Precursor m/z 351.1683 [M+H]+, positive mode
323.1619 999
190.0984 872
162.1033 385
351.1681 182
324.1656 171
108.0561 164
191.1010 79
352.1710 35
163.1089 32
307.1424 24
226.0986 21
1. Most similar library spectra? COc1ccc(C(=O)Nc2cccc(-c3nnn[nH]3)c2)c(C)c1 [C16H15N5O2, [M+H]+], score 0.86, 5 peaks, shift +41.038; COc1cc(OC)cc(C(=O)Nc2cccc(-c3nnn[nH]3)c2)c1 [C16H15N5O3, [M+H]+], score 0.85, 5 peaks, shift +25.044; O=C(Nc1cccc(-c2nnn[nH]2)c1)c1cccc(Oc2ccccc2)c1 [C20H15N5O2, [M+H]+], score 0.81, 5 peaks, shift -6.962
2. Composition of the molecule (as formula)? C17H18N8O
3. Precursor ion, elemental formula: C17H19N8O+
4. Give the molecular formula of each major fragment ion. 190.0984 C10H12N3O+, 162.1033 C9H12N3+, 108.0561 C5H6N3+
5. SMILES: O=C(Nc1ccc(-c2nnn[nH]2)cc1)C1CCN(c2cnccn2)CC1
6. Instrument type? Bruker timsTOF Pro 2
7. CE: 20 eV
8. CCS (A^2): 175.3
